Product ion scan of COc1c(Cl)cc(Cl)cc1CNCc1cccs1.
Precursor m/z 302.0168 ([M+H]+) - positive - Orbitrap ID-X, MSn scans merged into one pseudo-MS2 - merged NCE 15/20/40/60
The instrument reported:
44.979 [13]; 53.039 [26]; 62.018 [4]; 68.979 [3]; 97.010 [100] [C5H5S+]; 302.017 [4] [C13H14Cl2NOS+]
